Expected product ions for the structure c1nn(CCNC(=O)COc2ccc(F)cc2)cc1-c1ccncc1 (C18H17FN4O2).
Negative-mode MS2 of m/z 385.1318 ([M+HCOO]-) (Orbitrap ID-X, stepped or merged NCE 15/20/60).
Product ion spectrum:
(44.998, 16); (61.988, 5); (110.040, 4); (111.025, 6); (117.045, 3); (144.056, 100) "C8H6N3-"; (168.046, 6); (281.120, 6); (339.126, 56) "C18H16FN4O2-".
